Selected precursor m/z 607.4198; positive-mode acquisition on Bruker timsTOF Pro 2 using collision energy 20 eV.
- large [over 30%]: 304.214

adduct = [2M+H]+
neutral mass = 303.2059
formula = C16H25N5O
fragments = 304.214 C16H26N5O+
